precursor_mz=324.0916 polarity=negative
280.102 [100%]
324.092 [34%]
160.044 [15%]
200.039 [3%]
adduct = [M-H]-
formula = C15H19NO5S
fragments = 280.102 C14H18NO3S-, 160.044 C6H10NO2S-
name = 3-(methoxymethyl)-5-[(4-methyl-1,2,3,6-tetrahydropyridin-1-yl)sulfonyl]benzoic acid
smiles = COCc1cc(C(=O)O)cc(S(=O)(=O)N2CC=C(C)CC2)c1
instrument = Bruker timsTOF Pro 2
collision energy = 20 eV
ccs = 178.0
